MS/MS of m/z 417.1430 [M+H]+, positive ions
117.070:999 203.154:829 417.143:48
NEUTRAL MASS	416.1341
CANDIDATE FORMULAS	C25H21FN2OS (-0.3 ppm), C15H28O11S (+1.2 ppm), C9H22Cl2F4N10 (+3.6 ppm), C20H24N4O2S2 (+4.0 ppm), C10H22F2N10O2S2 (+4.9 ppm); 102 CHNOPSFCl formulas within 5 ppm
FORMULA	C20H24N4O2S2
PRECURSOR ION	C20H25N4O2S2+
GROUPS	tertiary amine, aniline nitrogen, sulfonamide, benzene ring, piperazine
SMILES	NS(=O)(=O)c1ccc(NC(=S)N2CCN(CC=Cc3ccccc3)CC2)cc1
INSTRUMENT	Orbitrap ID-X
COLLISION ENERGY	NCE 15%
